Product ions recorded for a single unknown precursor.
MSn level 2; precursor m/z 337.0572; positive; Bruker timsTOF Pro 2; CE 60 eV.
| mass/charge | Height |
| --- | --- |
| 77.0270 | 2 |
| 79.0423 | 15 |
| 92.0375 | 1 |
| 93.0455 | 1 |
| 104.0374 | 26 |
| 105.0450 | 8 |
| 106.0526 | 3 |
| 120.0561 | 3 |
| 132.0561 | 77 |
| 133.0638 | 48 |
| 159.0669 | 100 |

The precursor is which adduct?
[M+H]+
Q: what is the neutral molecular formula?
C14H10F2N4O2S
Deduced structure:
c1cc(-n2cccn2)c(NS(=O)(=O)c2cccc(F)c2F)cn1
